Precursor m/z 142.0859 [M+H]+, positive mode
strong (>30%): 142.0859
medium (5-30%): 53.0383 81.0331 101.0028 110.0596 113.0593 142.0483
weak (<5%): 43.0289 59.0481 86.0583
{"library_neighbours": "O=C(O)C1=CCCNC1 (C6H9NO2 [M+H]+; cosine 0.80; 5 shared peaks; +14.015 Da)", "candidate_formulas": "C7H11NO2 (-2.5 ppm)", "formula": "C7H11NO2", "fragments": "113.0593 C6H9O2+, 110.0596 C6H8NO+, 81.0331 C5H5O+, 53.0383 C4H5+", "smiles": "C1(C(=O)OC)=CCCNC1", "name": "Guvacoline", "reported_from": "Areca catechu", "instrument": "Orbitrap ID-X", "collision_energy": "NCE 20/30/60 merged"}
